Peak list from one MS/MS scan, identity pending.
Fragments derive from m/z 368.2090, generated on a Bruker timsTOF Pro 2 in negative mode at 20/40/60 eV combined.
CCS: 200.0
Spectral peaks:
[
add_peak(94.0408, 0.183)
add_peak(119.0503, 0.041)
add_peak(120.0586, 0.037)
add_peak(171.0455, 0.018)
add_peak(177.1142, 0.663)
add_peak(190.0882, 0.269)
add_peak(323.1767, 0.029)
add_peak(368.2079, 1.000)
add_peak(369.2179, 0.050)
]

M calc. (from [M-H]-): 368.2090 + 1.0073 = 369.2163 Da
Accurate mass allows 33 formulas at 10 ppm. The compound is C20H27N5O2 (-0.5 ppm, 10 rings plus double bonds).
The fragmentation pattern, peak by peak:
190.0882 C11H12NO2-, loss of C9H14N4
177.1142 C9H13N4-, loss of C11H13NO2
120.0586 C6H6N3-, loss of C14H20N2O2
119.0503 C8H7O-, loss of C12H19N5O
94.0408 C4H4N3-, loss of C16H22N2O2
Structural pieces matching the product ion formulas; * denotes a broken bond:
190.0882 *C(=O)NC(C)CCc1ccc(O)cc1
177.1142 *N1CCC(Nc2cccnn2)CC1
119.0503 *CCc1ccc(O)cc1
94.0408 *Nc1cccnn1
Solution: N-[4-(4-hydroxyphenyl)butan-2-yl]-4-[(pyridazin-3-yl)amino]piperidine-1-carboxamide (C20H27N5O2), SMILES CC(CCc1ccc(O)cc1)NC(=O)N1CCC(Nc2cccnn2)CC1.
